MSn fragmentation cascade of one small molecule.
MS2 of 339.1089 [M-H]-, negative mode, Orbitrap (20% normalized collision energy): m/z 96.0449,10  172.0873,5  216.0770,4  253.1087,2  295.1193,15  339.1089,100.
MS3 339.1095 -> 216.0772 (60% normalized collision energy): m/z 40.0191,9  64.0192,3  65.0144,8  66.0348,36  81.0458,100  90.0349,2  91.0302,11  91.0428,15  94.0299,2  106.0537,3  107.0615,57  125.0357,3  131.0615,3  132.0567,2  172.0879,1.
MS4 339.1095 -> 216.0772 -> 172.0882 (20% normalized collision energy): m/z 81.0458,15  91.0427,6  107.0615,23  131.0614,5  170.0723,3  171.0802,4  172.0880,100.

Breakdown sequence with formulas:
C17H15N4O4- -(C6H5NO2)-> C11H10N3O2- -(CO2)-> C10H10N3-
formula	C17H16N4O4
smiles	Cc1noc(C)c1C(=O)Nc1cccc(-n2ncc(C(=O)O)c2C)c1
